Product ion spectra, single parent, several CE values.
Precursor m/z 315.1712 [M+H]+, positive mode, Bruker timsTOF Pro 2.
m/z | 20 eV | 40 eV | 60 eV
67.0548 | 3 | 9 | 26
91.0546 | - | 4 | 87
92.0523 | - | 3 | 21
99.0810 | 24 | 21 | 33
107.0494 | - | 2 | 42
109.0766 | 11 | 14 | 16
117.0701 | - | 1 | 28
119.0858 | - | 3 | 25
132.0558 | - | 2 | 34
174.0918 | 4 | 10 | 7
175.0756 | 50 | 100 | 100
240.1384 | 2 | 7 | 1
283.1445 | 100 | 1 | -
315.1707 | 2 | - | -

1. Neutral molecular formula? C18H22N2O3
2. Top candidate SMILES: COC1(c2noc(-c3cc4c(cc3O)CCCC4)n2)CCCC1
3. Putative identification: 3-[3-(1-methoxycyclopentyl)-1,2,4-oxadiazol-5-yl]-5,6,7,8-tetrahydronaphthalen-2-ol
